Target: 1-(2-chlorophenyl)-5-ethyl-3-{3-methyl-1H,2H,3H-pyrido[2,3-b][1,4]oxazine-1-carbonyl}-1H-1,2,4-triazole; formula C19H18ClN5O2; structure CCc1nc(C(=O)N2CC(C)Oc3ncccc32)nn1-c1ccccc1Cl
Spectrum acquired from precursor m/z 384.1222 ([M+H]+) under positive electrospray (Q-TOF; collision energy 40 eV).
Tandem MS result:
intense (>30%): 234.044
moderate (5-30%): 151.006	179.001	252.054
faint (<5%): 99.000	111.000	139.006	177.066	208.064	246.081	264.090
